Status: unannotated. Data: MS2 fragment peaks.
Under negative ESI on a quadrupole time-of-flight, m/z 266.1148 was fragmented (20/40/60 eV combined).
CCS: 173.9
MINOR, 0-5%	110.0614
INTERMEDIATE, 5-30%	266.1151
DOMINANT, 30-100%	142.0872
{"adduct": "[M-H]-", "formula": "C12H17N3O4", "rdbe": "6", "smiles": "COC(C(=O)Nc1ccn(CC(=O)O)n1)C1CCC1"}
